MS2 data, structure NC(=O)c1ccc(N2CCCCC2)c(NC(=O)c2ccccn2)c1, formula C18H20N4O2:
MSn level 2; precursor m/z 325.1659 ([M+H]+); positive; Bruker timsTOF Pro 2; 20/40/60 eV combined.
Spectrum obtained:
# >30%
78.034 [C5H4N+] 325.167 [C18H21N4O2+]
# 5-30%
92.050 [C6H6N+] 108.045 [C6H6NO+] 175.123 [C11H15N2+] 218.129 [C12H16N3O+] 307.156 [C18H19N4O+] 308.140 [C18H18N3O2+]
